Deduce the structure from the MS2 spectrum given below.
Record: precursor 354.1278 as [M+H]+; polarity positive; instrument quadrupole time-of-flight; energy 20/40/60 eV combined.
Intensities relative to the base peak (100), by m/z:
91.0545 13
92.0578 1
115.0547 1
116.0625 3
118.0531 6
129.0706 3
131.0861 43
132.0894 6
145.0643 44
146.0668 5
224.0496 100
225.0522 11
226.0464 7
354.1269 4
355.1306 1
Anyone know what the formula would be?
C19H19N3O2S
What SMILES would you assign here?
CS(=O)(=O)c1ccc2ncnc(NC3CCCc4ccccc43)c2c1
